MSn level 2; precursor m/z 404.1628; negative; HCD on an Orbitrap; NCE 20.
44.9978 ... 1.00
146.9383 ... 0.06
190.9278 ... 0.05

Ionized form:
[M+HCOO]-
Monoisotopic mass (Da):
359.1645
Formula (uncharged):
C19H22FN3O3
Output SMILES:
C1CN(c2cc3c(cc2F)c(=O)c(C(=O)O)cn3C2CC2)CCN1CC
Structure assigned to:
Enrofloxacin
